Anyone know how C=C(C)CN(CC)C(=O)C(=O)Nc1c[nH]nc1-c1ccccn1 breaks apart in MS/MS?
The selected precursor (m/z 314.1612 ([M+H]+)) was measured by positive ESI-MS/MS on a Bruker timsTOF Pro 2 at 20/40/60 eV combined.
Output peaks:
No.  M/Z  Abundance  ion
1  78.0346  4.2  C5H4N+
2  104.0500  9.9
3  105.0467  3.8  C6H5N2+
4  117.0576  7.9
5  131.0609  21.2
6  132.0598  2.9
7  187.0620  100.0  C9H7N4O+
8  314.1620  16.4  C16H20N5O2+
